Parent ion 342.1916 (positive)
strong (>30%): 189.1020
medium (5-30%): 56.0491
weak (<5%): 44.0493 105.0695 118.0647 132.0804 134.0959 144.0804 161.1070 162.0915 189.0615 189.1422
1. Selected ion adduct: [M+H]+
2. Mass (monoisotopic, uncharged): 341.1852
3. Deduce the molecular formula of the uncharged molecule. C18H23N5O2
4. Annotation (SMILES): Cc1ccc(N2CCN(CC(=O)NCCCn3ccnc3)C2=O)cc1
5. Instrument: Orbitrap ID-X
6. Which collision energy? NCE 60
